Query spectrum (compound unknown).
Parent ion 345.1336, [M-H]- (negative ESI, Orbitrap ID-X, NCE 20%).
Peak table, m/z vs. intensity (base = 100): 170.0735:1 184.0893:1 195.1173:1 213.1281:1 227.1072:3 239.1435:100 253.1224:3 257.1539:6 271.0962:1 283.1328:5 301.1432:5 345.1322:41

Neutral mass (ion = [M-H]-): 345.1336 + 1.0073 = 346.1409 Da.
With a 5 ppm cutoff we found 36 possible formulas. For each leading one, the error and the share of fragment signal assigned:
C14H23ClN4O4 +0.3 ppm, 95%
C9H20F2N6O6 -1.0 ppm, 100%
C19H22O6 -2.2 ppm, 99%
C10H24FN4O6P -2.5 ppm, 100%
C11H24ClFN4O5 -3.0 ppm, 96%
Parsimony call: C19H22O6 (-2.2 ppm, RDBE 9) beats C9H20F2N6O6, which covers the fragments equally but needs more heteroatom kinds.
Product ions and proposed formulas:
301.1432 C18H21O4-, loss of carbon dioxide (CO2)
283.1328 C18H19O3-, loss of CH2O3
257.1539 C17H21O2-, loss of C2O4
239.1435 C17H19O-, loss of C2H2O5
227.1072 C15H15O2-, loss of C4H6O4
Explained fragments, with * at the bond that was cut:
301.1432 *C1C2C3(C=CC(O)C2(C)C(=O)O3)C2CC(O)C3CC12CC3=C
Conclusion: Gibberellin A30, C19H22O6, C1(O)CC2C3(CC(=C)C1C3)C(C(=O)O)C1C23C=CC(O)C1(C)C(=O)O3.
Stereochemistry: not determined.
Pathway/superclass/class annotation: Terpenoids; Diterpenoids; Gibberellins
In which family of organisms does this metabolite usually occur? Rosaceae
